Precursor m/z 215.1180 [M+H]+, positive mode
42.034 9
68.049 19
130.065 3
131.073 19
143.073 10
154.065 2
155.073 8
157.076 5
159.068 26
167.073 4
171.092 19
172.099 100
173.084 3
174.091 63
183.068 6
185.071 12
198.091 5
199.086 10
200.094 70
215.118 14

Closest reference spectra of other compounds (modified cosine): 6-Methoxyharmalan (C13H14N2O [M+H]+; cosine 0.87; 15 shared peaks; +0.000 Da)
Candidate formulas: C13H14N2O (+0.5 ppm), C5H16ClFN6 (-0.8 ppm), C10H15FN2O2 (-4.8 ppm)
Formula: C13H14N2O
So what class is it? Alkaloids and derivatives / Harmala alkaloids
Natural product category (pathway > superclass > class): Alkaloids > Tryptophan alkaloids
Enter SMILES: COc1ccc2c3c([nH]c2c1)C(C)=NCC3
Identity: harmaline
Source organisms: Peganum harmala, Banisteriopsis caapi, Passiflora incarnata, among others
Instrument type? Orbitrap ID-X
Which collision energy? NCE 60%
